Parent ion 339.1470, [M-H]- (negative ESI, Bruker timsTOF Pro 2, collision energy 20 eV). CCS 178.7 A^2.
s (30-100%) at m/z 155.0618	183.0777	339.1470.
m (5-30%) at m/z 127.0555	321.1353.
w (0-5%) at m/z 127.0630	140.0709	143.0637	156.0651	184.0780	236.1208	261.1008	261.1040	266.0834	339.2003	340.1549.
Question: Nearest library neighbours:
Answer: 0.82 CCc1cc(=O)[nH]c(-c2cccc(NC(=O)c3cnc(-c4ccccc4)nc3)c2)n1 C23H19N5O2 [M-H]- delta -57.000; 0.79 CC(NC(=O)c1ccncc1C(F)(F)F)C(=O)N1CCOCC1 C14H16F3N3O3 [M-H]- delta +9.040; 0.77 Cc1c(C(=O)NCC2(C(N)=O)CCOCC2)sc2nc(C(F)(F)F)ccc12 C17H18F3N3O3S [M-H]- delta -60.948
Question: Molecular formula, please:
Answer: C18H20N4O3
Question: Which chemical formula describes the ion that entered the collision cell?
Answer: C18H19N4O3-
Question: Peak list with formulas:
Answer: 321.1353 C18H17N4O2-; 261.1008 C12H13N4O3-; 183.0777 C8H11N2O3-; 155.0618 C10H7N2-
Question: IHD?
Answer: 11
Question: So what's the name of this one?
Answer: 2-(methoxymethyl)-1-(6-phenylpyridazine-4-carbonyl)pyrrolidine-2-carboxamide
Question: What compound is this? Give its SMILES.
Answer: COCC1(C(N)=O)CCCN1C(=O)c1cnnc(-c2ccccc2)c1
